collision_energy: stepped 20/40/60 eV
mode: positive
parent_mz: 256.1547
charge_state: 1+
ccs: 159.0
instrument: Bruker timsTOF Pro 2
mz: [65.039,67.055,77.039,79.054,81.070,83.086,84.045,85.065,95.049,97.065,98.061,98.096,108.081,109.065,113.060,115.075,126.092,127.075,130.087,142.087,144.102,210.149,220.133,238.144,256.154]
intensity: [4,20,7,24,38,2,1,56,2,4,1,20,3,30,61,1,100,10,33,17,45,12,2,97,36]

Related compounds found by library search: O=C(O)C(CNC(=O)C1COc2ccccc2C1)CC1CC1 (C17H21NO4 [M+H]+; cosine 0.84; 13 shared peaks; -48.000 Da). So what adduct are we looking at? [M+H]+. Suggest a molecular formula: C13H21NO4. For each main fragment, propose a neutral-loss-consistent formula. 238.144 C13H20NO3+; 144.102 C7H14NO2+; 130.087 C6H12NO2+; 126.092 C7H12NO+; 113.060 C6H9O2+; 109.065 C7H9O+; 85.065 C5H9O+; 81.070 C6H9+. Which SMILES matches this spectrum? O=C(O)C(CNC(=O)C1CCCOC1)CC1CC1. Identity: 2-(cyclopropylmethyl)-3-[(oxan-3-yl)formamido]propanoic acid.
